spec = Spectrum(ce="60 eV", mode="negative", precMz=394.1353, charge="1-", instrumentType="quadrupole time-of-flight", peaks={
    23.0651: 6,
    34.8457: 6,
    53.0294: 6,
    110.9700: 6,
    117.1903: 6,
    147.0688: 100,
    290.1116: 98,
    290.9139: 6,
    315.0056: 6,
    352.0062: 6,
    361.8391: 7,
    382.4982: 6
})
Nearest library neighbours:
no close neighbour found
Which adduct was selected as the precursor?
[M-H]-
Candidate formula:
C17H22FN5O3S
Give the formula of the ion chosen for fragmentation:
C17H21FN5O3S-
Which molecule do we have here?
N-{1-[1-(2-fluorophenyl)-5-propyl-1H-1,2,4-triazole-3-carbonyl]pyrrolidin-3-yl}methanesulfonamide
Give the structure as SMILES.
CCCc1nc(C(=O)N2CCC(NS(C)(=O)=O)C2)nn1-c1ccccc1F
